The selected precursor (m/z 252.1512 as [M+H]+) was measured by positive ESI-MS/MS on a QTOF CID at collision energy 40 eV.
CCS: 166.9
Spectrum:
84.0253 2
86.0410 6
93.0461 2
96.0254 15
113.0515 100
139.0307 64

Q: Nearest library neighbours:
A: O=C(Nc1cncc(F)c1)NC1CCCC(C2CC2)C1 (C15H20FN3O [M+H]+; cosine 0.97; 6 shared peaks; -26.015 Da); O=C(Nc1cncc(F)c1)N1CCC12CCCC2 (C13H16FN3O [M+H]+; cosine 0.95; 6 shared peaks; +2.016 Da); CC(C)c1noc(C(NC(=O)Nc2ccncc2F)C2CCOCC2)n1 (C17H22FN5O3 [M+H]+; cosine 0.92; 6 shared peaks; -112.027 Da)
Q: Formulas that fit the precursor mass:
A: C15H22ClN (-0.6 ppm), C13H18FN3O (+2.1 ppm), C10H19F2N3O2 (-2.4 ppm); 9 CHNOPSFCl formulas within 10 ppm
Q: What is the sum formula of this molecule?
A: C13H18FN3O
Q: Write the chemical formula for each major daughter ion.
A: 139.0307 C6H4FN2O+, 113.0515 C5H6FN2+, 96.0254 C5H3FN+
Q: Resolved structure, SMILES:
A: O=C(Nc1cncc(F)c1)NC1CCCCCC1
